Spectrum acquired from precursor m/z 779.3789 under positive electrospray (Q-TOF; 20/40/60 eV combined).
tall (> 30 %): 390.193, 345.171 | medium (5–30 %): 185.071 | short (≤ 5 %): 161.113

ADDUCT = [2M+H]+
FORMULA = C22H23N5O2
FRAGMENTS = 390.193 C22H24N5O2+, 345.171 C21H21N4O+, 185.071 C11H9N2O+
GROUPS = amide; tertiary amine; benzene ring; pyrazole
SMILES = Cc1cc(C(=O)Nc2ccc3c(c2)CN(CC(N)=O)CC3)nn1-c1ccccc1
NAME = N-[2-(carbamoylmethyl)-1,2,3,4-tetrahydroisoquinolin-7-yl]-5-methyl-1-phenyl-1H-pyrazole-3-carboxamide
